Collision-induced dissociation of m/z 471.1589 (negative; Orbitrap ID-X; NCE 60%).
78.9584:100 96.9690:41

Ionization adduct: [M-H]-. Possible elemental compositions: C22H30FO8P (-0.1 ppm), C25H26F6S (+0.5 ppm), C18H27F3N2O9 (-1.5 ppm); 159 CHNOPSFCl formulas within 5 ppm. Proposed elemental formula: C22H30FO8P. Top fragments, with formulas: 96.9690 H2O4P-; 78.9584 O3P-. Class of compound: Steroids and steroid derivatives / Pregnane steroids. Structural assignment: CC1CC2C3CCC4=CC(=O)C=CC4(C)C3(F)C(O)CC2(C)C1(O)C(=O)COP(=O)(O)O.
